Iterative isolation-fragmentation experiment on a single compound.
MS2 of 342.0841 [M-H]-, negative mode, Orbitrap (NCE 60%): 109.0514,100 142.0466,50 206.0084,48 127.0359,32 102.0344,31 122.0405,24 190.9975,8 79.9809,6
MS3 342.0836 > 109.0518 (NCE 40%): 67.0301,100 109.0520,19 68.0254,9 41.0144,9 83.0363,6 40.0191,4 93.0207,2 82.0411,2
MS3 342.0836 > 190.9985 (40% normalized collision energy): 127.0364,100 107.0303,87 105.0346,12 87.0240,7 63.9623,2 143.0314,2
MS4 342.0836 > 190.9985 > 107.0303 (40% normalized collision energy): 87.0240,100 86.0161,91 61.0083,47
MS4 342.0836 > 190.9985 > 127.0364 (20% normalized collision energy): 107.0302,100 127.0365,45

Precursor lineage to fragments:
C13H14F2N5O2S- -(C9H9F2NO2S)-> C4H5N4-
C13H14F2N5O2S- -(C6H9N5)-> C7H5F2O2S- -(FHO2S)-> C7H4F-
C13H14F2N5O2S- -(C6H9N5)-> C7H5F2O2S- -(O2S)-> C7H5F2-
Give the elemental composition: C13H15F2N5O2S
Structure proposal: O=S(=O)(c1cccc(C(F)F)c1)N1CCN(c2ncn[nH]2)CC1
